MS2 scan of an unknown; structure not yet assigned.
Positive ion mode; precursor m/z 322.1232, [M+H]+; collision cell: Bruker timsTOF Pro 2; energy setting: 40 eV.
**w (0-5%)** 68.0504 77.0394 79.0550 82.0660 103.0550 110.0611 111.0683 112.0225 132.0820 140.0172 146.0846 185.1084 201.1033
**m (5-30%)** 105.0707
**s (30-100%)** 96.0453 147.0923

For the [M+H]+ case the neutral comes to 322.1232 - 1.0073 = 321.1159 Da.
Of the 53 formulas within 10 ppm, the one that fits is C15H19N3O3S (+3.8 ppm, RDBE 8).
Assigned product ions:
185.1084 C12H13N2+, loss of C3H7NO3S
147.0923 C9H11N2+, loss of C6H9NO3S
105.0707 C8H9+, loss of C7H11N3O3S
82.0660 C5H8N+, loss of C10H12N2O3S
Match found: C15H19N3O3S / Cc1cc(C)cc(-c2noc(CC3CNCCS3(=O)=O)n2)c1
